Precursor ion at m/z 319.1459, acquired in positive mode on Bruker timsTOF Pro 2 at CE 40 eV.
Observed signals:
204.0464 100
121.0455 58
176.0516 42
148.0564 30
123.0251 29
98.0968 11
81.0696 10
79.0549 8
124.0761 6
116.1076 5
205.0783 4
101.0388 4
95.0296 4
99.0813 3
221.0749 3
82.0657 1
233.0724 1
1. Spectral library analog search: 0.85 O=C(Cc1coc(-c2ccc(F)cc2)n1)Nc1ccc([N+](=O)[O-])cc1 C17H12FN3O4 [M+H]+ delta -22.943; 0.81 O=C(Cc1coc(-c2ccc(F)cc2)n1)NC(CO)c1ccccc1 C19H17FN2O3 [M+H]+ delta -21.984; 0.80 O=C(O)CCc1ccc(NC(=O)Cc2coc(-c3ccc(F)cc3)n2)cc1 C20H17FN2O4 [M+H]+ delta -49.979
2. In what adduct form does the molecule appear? [M+H]+
3. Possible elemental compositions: C17H19FN2O3 (+2.1 ppm), C15H21F3N2S (+2.7 ppm), C17H22N2O2S (-5.0 ppm); 45 CHNOPSFCl formulas within 10 ppm
4. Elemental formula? C17H19FN2O3
5. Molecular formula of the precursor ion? C17H20FN2O3+
6. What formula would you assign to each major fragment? 205.0783 C11H10FN2O+; 204.0464 C11H7FNO2+; 176.0516 C10H7FNO+; 148.0564 C9H7FN+; 124.0761 C7H10NO+; 116.1076 C6H14NO+; 98.0968 C6H12N+; 81.0696 C6H9+
7. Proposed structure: CC1(C)C(O)CCN1C(=O)Cc1coc(-c2ccc(F)cc2)n1
